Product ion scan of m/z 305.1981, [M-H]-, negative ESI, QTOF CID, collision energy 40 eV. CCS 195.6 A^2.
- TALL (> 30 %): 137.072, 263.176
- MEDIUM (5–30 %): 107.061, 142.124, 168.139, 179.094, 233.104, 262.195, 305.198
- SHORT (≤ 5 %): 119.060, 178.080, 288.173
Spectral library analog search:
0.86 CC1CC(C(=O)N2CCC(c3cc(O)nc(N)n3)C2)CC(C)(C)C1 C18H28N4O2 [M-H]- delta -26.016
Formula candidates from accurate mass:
C16H26N4O2 (-0.7 ppm), C11H27ClN8 (+2.1 ppm), C15H31ClN2O2 (-6.6 ppm), C14H25F3N4 (+7.3 ppm), C12H22N10 (+8.1 ppm); 12 CHNOPSFCl formulas within 10 ppm
What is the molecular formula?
C16H26N4O2
Assigned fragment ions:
179.094 C8H11N4O-; 142.124 C8H16NO-; 137.072 C7H9N2O-
Annotated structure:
C(C)CC(C(=O)N1CCC(c2cc(O)nc(N)n2)C1)C(C)C
Molecule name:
1-[3-(2-amino-6-hydroxypyrimidin-4-yl)pyrrolidin-1-yl]-2-(propan-2-yl)pentan-1-one
